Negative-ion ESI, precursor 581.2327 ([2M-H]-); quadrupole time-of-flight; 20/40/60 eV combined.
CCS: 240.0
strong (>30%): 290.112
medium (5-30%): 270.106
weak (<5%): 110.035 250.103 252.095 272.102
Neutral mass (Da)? 291.1195
Composition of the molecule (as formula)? C12H16F3N3O2
Peak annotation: 290.112 C12H15F3N3O2-; 270.106 C12H14F2N3O2-
Report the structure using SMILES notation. O=C(NCC1(O)CCCC(C(F)(F)F)C1)c1cc[nH]n1
